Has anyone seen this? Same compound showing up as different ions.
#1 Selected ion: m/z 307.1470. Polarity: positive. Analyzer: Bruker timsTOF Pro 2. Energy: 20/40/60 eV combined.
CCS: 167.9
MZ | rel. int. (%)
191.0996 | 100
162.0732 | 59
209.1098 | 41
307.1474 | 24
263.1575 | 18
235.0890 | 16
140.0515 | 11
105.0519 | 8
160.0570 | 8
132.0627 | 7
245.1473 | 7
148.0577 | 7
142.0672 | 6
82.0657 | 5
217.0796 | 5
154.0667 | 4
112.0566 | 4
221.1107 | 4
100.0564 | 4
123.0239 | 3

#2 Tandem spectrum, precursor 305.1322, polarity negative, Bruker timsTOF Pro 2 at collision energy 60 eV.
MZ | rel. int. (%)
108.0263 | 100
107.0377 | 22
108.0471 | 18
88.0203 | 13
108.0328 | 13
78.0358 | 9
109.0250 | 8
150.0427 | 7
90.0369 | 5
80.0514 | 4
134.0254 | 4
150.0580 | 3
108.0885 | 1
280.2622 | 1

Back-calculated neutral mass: 306.1397 from 307.1470 as [M+H]+; 306.1395 from 305.1322 as [M-H]-.
1. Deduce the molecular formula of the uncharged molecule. C13H20F2N2O4
2. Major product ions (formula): from the [M-H]- precursor, 108.0263 C3H4F2NO-; 107.0377 C6H5NO-; 90.0369 C3H5FNO-; 88.0203 C3H3FNO-
3. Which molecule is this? cyclopropylmethyl 4-[difluoro(methylcarbamoyl)methyl]-4-hydroxypiperidine-1-carboxylate
4. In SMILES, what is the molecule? CNC(=O)C(F)(F)C1(O)CCN(C(=O)OCC2CC2)CC1
